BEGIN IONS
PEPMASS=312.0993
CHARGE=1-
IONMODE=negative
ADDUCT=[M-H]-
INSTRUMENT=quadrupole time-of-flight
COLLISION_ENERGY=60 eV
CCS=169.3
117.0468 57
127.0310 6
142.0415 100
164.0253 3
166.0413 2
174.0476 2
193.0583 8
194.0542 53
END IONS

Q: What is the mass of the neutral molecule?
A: 313.1060
Q: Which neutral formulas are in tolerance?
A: C9H15N9O2S (-1.2 ppm), C14H17F2N3OS (+1.7 ppm), C10H24N3O2PS2 (+5.8 ppm); 45 CHNOPSFCl formulas within 10 ppm
Q: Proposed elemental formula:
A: C14H17F2N3OS
Q: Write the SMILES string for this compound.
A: CSC(CO)C(C)Nc1nc(C(F)F)nc2ccccc12
